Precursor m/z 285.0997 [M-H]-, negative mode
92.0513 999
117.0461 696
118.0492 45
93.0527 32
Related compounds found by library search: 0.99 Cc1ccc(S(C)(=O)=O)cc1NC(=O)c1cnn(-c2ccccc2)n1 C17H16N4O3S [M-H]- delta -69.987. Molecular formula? C14H14N4O3. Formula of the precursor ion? C14H13N4O3-. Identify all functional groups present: carboxylic acid; amide; benzene ring; pyrrolidine. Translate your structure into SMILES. O=C(O)C1CCN(C(=O)c2cnn(-c3ccccc3)n2)C1. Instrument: Bruker timsTOF Pro 2. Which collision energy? 60 eV. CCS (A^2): 176.1.
